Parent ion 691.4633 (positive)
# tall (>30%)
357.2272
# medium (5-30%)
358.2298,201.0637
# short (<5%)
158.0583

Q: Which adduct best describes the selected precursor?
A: [2M+Na]+
Q: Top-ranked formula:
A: C18H30N4O2
Q: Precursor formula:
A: C36H60N8NaO4+
Q: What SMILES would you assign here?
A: Cc1cc(C)c(CNC(=O)N2CCN(CCC(C)C)CC2)c(=O)[nH]1
Q: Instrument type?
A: Bruker timsTOF Pro 2
Q: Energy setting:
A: 40 eV
Q: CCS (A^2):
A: 280.0
